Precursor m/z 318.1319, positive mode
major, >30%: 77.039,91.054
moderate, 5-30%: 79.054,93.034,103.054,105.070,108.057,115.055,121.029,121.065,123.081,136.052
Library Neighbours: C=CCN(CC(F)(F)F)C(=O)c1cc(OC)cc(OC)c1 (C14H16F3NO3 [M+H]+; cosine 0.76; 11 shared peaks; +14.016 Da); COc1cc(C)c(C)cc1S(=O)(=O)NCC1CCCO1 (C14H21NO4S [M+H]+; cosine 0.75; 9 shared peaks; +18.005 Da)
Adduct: [M+H]+
Formula: C15H18F3NO3
Precursor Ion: C15H19F3NO3+
Diagnostic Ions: 77.039 = phenyl
Smiles: C=CCN(CC(F)(F)F)C(=O)c1cc(OC)c(C)c(OC)c1
Instrument: Bruker timsTOF Pro 2
Collision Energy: 60 eV
Ccs: 168.4
